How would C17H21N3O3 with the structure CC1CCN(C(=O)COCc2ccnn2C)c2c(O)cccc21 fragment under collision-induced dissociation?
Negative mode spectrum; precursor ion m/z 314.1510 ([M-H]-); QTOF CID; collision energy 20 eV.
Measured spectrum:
81.0464 21
111.0562 30
146.0974 7
151.0514 6
160.0762 3
162.0923 100
174.0926 66
202.0874 14
219.0898 5
314.1517 65
CCS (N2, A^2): 177.3
